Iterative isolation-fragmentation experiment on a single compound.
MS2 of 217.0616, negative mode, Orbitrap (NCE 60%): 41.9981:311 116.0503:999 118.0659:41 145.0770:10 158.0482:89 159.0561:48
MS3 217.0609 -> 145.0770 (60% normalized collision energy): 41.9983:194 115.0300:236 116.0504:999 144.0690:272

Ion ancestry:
C11H9N2O3- -(C2O3)-> C9H9N2-
adduct: [M-H]-
formula: C11H10N2O3
smiles: Cc1cccc2c(=O)n(CC(=O)O)cnc12
